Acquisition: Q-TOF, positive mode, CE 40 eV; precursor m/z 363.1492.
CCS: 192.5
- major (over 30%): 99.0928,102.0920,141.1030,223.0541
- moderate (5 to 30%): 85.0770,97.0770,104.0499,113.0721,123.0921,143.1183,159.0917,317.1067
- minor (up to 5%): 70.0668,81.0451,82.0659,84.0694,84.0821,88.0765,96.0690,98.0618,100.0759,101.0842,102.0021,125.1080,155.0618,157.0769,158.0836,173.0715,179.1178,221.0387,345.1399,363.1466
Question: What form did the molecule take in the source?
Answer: [M+H]+
Question: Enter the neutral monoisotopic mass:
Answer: 362.1413
Question: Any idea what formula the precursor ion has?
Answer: C17H23N4O3S+
Question: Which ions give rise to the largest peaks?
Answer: 317.1067 C15H17N4O2S+; 143.1183 C7H15N2O+; 141.1030 C7H13N2O+; 123.0921 C7H11N2+; 102.0920 C5H12NO+; 99.0928 C5H11N2+; 97.0770 C5H9N2+; 85.0770 C4H9N2+
Question: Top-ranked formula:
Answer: C17H22N4O3S
Question: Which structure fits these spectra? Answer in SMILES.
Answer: O=S(=O)(c1cnc(-c2ccccc2)nc1)N1CCN(CCCO)CC1
Question: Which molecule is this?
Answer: 3-{4-[(2-phenylpyrimidin-5-yl)sulfonyl]piperazin-1-yl}propan-1-ol
